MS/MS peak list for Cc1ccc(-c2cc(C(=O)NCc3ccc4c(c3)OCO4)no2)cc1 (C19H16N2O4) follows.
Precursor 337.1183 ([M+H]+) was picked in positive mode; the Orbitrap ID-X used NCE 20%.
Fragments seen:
"ProductMz","INTENSITY"
"119.0487","3"
"135.0436","100"
"144.0804","14"
"215.0815","9"
